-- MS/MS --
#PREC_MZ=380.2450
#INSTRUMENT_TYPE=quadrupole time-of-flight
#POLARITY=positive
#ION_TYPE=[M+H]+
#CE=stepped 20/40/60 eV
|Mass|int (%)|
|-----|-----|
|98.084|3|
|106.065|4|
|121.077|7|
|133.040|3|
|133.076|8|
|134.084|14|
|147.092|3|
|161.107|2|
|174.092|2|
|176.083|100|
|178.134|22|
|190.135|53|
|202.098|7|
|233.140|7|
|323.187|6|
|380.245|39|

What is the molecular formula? C22H29N5O
Output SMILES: Cc1ccc2c(c1)CCN(C(=O)NCc1ccc(N3CCN(C)CC3)nc1)C2
